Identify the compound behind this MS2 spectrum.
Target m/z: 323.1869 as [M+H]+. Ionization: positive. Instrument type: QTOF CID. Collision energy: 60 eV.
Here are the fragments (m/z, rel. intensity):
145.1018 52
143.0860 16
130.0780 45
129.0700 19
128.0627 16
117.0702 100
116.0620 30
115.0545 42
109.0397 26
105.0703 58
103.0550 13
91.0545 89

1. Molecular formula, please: C19H22N4O
2. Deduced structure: n1cc(C(=O)NC2c3ccccc3CCC2C)c(C)n1CCC#N
